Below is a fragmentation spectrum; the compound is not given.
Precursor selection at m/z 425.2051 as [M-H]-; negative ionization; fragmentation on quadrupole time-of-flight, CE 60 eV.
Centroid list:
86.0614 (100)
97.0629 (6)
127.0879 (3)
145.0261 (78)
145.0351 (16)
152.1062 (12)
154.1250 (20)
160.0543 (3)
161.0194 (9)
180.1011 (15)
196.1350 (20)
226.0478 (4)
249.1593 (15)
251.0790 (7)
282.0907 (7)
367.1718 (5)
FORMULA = C22H29F3N2O3
SMILES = C1COCCC1(NC(=O)C1CCN(C(=O)C(C)C)CC1)c1cccc(C(F)(F)F)c1
NAME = 1-(2-methylpropanoyl)-N-{4-[3-(trifluoromethyl)phenyl]oxan-4-yl}piperidine-4-carboxamide
